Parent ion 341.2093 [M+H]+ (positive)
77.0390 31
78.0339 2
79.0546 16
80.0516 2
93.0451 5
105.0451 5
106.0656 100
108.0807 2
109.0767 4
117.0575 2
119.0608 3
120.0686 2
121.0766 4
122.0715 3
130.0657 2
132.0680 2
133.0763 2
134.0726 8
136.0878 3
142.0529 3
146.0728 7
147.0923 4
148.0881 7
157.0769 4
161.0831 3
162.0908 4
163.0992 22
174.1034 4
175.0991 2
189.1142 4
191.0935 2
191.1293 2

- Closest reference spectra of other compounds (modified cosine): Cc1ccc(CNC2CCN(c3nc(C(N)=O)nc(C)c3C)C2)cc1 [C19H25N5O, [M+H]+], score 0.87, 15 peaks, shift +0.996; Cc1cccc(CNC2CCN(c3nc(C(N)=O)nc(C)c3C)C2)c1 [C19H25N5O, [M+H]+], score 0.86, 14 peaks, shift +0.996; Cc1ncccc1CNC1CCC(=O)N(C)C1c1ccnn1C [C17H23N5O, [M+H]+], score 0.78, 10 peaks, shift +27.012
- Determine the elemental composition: C18H24N6O
- Enter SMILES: Cc1ccc(CNC2CCN(c3nc(C(N)=O)nc(C)c3C)C2)cn1
- Name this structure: 4,5-dimethyl-6-[(3R)-3-{[(6-methylpyridin-3-yl)methyl]amino}pyrrolidin-1-yl]pyrimidine-2-carboxamide
- MS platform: Bruker timsTOF Pro 2
- Collision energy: 60 eV
- Collision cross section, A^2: 177.7
